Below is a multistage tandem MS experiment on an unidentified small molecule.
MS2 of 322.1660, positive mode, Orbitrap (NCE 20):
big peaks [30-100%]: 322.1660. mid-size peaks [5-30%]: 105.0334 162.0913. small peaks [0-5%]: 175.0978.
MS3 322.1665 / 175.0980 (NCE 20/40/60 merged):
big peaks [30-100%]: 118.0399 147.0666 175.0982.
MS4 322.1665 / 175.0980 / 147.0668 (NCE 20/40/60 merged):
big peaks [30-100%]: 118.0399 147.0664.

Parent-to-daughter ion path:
C18H20N5O+, minus C9H9NO gives C9H11N4+, minus C2H4 gives C7H7N4+
1. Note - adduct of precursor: [M+H]+
2. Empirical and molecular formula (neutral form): C18H19N5O
3. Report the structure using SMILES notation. O=C(c1ccccc1)N1CCCN(c2ncnc3[nH]ccc23)CC1
